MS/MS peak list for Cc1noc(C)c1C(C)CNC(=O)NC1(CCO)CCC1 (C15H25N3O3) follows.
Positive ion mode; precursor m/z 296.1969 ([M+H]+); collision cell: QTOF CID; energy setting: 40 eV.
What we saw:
77.0388 9 C6H5+
79.0543 54 C6H7+
81.0700 100 C6H9+
94.0653 5 C6H8N+
95.0730 9 C6H9N+
96.0811 52 C6H10N+
97.0649 3 C6H9O+
98.0607 3 C5H8NO+
99.0806 4 C6H11O+
110.0602 4 C6H8NO+
116.1074 7 C6H14NO+
126.0916 3 C7H12NO+
138.0917 80 C8H12NO+
155.1185 18 C8H15N2O+
181.0975 70 C9H13N2O2+
198.1254 3 C9H16N3O2+
CCS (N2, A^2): 164.3
